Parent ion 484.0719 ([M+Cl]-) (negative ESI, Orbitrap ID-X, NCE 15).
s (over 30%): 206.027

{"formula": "C21H18F3N3O3S", "precursor_ion": "C21H18ClF3N3O3S-", "smiles": "Cc1ccc2ncccc2c1S(=O)(=O)N1CCNC(=O)C1c1ccc(C(F)(F)F)cc1"}
